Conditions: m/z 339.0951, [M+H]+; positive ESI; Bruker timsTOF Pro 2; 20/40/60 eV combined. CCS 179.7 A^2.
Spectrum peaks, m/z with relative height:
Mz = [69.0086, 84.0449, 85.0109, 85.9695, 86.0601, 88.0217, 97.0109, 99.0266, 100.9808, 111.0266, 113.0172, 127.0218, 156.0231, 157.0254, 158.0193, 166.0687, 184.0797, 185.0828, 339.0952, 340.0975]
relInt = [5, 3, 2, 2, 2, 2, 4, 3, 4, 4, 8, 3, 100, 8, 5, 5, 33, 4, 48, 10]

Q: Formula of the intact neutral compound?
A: C14H18N4O2S2
Q: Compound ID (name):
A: N-(5-ethyl-1,3,4-thiadiazol-2-yl)-2-methyl-6-(thiophen-3-yl)morpholine-4-carboxamide
Q: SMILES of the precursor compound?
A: CCc1nnc(NC(=O)N2CC(C)OC(c3ccsc3)C2)s1
